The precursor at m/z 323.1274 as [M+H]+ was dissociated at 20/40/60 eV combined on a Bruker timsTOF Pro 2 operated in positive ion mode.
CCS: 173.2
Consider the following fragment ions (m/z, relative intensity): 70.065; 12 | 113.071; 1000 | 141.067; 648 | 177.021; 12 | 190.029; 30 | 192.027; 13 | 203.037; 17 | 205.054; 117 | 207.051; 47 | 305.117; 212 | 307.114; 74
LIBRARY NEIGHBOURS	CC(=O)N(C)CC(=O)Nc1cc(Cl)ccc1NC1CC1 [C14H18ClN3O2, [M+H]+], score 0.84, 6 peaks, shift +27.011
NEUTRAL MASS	322.1197
FORMULA	C15H19ClN4O2
FRAGMENTS	305.117 C15H18ClN4O+; 141.067 C6H9N2O2+; 113.071 C5H9N2O+
NEUTRAL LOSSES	H2O (water) to 305.117
SMILES	O=C(CN1CCCNC1=O)Nc1cc(Cl)ccc1NC1CC1
